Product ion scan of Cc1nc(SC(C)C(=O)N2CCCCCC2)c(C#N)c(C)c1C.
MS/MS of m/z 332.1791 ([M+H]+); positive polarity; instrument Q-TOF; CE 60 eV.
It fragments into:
#ProductMz|Height|label
91.0547|0.15|
98.0970|0.41|C6H12N+
116.0503|0.15|C8H6N+
117.0572|0.07|C8H7N+
118.0656|0.43|C8H8N+
126.1284|0.09|C8H16N+
145.0768|0.41|C9H9N2+
147.0923|1.00|C9H11N2+
171.0922|0.22|
178.0660|0.10|
179.0644|0.41|C9H11N2S+
205.0801|0.82|C11H13N2S+
CCS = 183.1
